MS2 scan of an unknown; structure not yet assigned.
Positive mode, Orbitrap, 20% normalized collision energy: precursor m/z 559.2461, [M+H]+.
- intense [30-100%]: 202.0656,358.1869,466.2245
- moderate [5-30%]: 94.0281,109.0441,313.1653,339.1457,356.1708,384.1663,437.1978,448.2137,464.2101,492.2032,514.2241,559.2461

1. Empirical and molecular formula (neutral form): C30H31FN6O4
2. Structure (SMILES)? COc1c(C)cc(NC(=O)c2nn(Cc3ccc(F)cc3)c3c2CN(C(=O)c2ccc[nH]2)CC3(C)C(N)=O)cc1C
